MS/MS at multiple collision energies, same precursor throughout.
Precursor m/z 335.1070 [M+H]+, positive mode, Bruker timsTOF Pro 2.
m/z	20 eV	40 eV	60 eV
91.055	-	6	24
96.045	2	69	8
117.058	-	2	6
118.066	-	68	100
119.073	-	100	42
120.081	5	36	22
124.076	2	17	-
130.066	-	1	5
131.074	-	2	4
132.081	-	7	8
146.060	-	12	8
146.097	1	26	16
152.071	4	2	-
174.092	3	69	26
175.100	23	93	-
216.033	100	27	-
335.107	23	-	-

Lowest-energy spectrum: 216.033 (C8H10NO4S+) on top. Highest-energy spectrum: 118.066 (C8H8N+) on top.
Q: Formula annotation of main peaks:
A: 216.033 C8H10NO4S+, 175.100 C11H13NO+, 174.092 C11H12NO+, 146.097 C10H12N+, 146.060 C9H8NO+, 120.081 C8H10N+, 119.073 C8H9N+, 118.066 C8H8N+
Q: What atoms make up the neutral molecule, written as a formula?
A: C16H18N2O4S
Q: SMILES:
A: Cc1cc(CS(=O)(=O)C(C)C(=O)N2CCc3ccccc32)no1
